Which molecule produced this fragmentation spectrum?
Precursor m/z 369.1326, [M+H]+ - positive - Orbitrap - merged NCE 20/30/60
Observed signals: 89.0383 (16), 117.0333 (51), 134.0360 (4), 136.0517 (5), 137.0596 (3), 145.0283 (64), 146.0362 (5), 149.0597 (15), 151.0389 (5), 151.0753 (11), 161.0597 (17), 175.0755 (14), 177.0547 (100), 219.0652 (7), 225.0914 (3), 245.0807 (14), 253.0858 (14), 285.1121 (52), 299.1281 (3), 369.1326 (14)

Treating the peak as [M+H]+ leaves a neutral of 369.1326 - 1.0073 = 368.1253 Da.
Of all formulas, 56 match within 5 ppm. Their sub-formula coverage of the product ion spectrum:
C15H21N4O5P +1.0 ppm, 100%
C19H22F2O3S -1.2 ppm, 97%
C21H20O6 -1.8 ppm, 100%
C14H17FN6O5 +2.4 ppm, 100%
Candidate C21H20O6 preferred (-1.8 ppm, RDBE 12); candidates such as C15H21N4O5P achieve the same coverage only with more heteroatom kinds.
Can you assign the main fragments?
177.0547 C10H9O3+, loss of C11H12O3; feruloyl acylium
175.0755 C11H11O2+, loss of C10H10O4
161.0597 C10H9O2+, loss of C11H12O4
149.0597 C9H9O2+, loss of C12H12O4
145.0283 C9H5O2+, loss of C12H16O4
117.0333 C8H5O+, loss of C13H16O5
89.0383 C7H5+, loss of C14H16O6
The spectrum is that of (1E,4Z,6E)-5-hydroxy-1,7-bis(4-hydroxy-3-methoxyphenyl)hepta-1,4,6-trien-3-one, C21H20O6, SMILES COc1cc(C=CC(=O)C=C(O)C=Cc2ccc(O)c(OC)c2)ccc1O.
NPClassifier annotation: Shikimates and Phenylpropanoids; Diarylheptanoids; Linear diarylheptanoids
